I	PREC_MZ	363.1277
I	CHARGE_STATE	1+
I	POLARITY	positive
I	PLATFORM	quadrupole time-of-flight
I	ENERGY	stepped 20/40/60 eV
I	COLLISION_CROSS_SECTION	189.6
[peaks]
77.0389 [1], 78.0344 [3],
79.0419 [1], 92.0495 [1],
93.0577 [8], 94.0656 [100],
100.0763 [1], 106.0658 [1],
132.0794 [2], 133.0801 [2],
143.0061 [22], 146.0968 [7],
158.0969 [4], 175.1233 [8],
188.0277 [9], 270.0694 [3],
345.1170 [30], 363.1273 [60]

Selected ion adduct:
[M+H]+
Which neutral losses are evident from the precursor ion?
H2O (water) to 345.1170
Based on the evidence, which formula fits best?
C19H20ClFN2O2
Give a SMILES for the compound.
O=C(Cc1c(F)cccc1Cl)N1CCC(O)(Cc2ccncc2)CC1
